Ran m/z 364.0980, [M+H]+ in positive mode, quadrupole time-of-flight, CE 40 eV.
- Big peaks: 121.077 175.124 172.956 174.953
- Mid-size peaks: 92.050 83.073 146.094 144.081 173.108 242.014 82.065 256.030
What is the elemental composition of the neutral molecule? C18H19Cl2N3O. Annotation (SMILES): O=C(NC1CCN(Cc2ccccn2)CC1)c1ccc(Cl)cc1Cl.
